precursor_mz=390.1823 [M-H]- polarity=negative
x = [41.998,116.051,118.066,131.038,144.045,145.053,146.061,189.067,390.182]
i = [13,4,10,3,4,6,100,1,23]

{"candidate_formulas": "C23H25N3O3 (0.0 ppm), C15H26F5N3O3 (+0.4 ppm), C18H25F4N3O2 (+3.3 ppm), C21H30NO4P (-4.3 ppm); 37 CHNOPSFCl formulas within 5 ppm", "formula": "C23H25N3O3", "diagnostic_ions": "41.998 = cyanate", "smiles": "Cc1ccc(C(=O)N2CCC(NC(=O)Cc3ccc4c(c3)NC(=O)C4)CC2)cc1", "instrument": "Orbitrap ID-X, MSn scans merged into one pseudo-MS2", "collision_energy": "merged NCE 20/40/45/60"}
